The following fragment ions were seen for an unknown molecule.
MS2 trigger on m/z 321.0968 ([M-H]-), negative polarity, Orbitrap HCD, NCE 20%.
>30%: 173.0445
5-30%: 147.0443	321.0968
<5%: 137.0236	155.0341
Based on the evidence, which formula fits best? C16H18O7
Library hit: 4-O-Cinnamoylquinic acid
Give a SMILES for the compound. O=C(C=Cc1ccccc1)OC1C(O)CC(O)(C(=O)O)CC1O
Common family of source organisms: Santalaceae
